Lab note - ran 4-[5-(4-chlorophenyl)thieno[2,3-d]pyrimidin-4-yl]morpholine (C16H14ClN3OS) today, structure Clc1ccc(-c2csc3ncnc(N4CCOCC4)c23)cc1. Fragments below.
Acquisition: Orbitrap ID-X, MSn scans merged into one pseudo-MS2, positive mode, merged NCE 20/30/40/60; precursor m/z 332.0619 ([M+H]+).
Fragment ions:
{44.0494, 4}
{149.0152, 7}
{171.0263, 4}
{199.0449, 9}
{201.0339, 4}
{219.9983, 16}
{225.0481, 4}
{247.0091, 10}
{260.0044, 4}
{261.0247, 50}
{288.0359, 22}
{332.0617, 100}
